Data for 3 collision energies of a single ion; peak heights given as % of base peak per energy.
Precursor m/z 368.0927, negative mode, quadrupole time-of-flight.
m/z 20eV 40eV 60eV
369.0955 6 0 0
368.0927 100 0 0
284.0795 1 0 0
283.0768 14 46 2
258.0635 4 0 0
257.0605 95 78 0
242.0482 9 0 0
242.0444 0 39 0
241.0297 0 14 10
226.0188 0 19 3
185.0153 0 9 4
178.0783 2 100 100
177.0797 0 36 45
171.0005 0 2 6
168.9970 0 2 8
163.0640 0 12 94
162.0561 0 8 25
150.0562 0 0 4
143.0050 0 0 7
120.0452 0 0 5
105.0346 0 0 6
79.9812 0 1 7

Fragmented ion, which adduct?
[M-H]-
Neutral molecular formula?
C15H19N3O6S
2D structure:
COc1ccc(S(=O)(=O)NC2CC(=O)N(C)C2=O)cc1C(=O)N(C)C
